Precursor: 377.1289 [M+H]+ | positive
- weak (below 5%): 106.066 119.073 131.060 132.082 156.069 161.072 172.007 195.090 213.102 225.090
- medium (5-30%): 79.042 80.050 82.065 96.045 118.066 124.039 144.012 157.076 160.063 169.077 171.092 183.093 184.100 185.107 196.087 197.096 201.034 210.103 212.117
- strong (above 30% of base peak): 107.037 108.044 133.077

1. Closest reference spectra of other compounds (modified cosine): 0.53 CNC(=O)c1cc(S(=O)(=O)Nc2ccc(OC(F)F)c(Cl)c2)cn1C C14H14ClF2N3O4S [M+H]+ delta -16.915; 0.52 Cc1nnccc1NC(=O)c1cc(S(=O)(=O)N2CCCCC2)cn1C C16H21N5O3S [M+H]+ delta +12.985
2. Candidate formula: C17H20N4O4S
3. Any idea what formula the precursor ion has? C17H21N4O4S+
4. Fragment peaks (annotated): 133.077 C8H9N2+, 108.044 C6H6NO+, 79.042 C5H5N+
5. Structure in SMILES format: CNS(=O)(=O)c1cc(C(=O)Nc2ccc3c(c2)CCN3C(C)=O)n(C)c1
6. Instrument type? Bruker timsTOF Pro 2
7. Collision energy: 60 eV
8. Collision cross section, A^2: 181.5
